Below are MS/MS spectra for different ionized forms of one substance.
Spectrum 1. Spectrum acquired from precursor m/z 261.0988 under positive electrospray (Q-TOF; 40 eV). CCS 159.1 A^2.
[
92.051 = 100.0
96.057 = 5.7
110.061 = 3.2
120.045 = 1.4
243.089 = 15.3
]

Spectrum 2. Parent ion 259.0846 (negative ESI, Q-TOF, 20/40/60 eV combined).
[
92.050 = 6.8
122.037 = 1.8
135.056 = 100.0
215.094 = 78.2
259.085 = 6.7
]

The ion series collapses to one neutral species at 260.0915 from 261.0988 as [M+H]+; 260.0919 from 259.0846 as [M-H]-.
{"formula": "C12H12N4O3", "fragments": "from the [M-H]- precursor, 215.094 C11H11N4O-; 135.056 C7H7N2O-; 92.050 C6H6N-", "smiles": "Cc1cccc(C(=O)Nc2ccn(CC(=O)O)n2)n1"}
